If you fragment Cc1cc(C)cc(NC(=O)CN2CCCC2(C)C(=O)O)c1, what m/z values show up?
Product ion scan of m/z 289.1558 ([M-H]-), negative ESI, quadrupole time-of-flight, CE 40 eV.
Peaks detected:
DOMINANT: 120.082 [C8H10N-]. INTERMEDIATE: 140.072 [C7H10NO2-]; 160.077 [C10H10NO-]; 177.104 [C10H13N2O-]; 243.150 [C15H19N2O-]; 245.166 [C15H21N2O-]. MINOR: 96.045 [C5H6NO-]; 217.134 [C13H17N2O-].
Collision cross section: 177.0
